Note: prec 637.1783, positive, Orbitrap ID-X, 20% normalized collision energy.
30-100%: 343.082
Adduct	[M+H]+
Neutral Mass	636.1690
Candidate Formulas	C29H32O16 (+3.1 ppm), C17H38Cl2F3N10O2PS2 (+3.6 ppm), C19H40Cl2FN4O12P (-4.9 ppm); 540 CHNOPSFCl formulas within 5 ppm
Formula	C29H32O16
Groups	alcohol; methoxy; glycoside; benzene ring
Smiles	COc1c(OC2OC(COC3OCC(O)(CO)C3O)C(O)C(O)C2O)cc2occ(-c3ccc4c(c3)OCO4)c(=O)c2c1OC
